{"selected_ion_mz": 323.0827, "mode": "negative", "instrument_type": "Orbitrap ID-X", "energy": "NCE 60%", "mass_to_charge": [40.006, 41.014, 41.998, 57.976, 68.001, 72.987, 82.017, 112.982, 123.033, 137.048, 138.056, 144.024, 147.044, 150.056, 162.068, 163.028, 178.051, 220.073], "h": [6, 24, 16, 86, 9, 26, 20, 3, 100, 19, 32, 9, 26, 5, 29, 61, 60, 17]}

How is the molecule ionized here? [M-H]-
Formula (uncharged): C13H16N4O4S
Identify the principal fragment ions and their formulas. 178.051 C9H8NO3-; 163.028 C8H5NO3-; 150.056 C8H8NO2-; 144.024 C4H6N3OS-; 138.056 C7H8NO2-; 137.048 C7H7NO2-; 123.033 C6H5NO2-; 41.998 CNO-
In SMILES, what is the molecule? COCc1nnc(NC(=O)Cn2cc(OC)c(=O)cc2C)s1
Give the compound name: 2-(5-methoxy-2-methyl-4-oxopyridin-1(4H)-yl)-N-(5-(methoxymethyl)-1,3,4-thiadiazol-2-yl)acetamide
